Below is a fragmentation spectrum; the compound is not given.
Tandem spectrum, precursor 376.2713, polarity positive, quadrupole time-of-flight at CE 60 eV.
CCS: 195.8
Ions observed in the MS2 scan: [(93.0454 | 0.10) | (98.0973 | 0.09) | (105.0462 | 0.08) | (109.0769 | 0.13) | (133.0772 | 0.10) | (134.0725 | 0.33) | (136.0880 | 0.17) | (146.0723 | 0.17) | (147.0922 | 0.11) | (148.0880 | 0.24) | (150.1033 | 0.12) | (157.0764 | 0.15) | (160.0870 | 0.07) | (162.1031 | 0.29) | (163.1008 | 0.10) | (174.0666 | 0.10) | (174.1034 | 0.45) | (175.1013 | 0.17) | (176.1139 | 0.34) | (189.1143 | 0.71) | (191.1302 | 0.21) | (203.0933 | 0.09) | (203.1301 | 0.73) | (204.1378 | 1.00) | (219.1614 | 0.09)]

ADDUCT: [M+H]+
FORMULA: C20H33N5O2
SMILES: CCC1(O)CCN(C(=O)c2nc(C)c(C)c(N3CCC(N(C)C)C3)n2)CC1
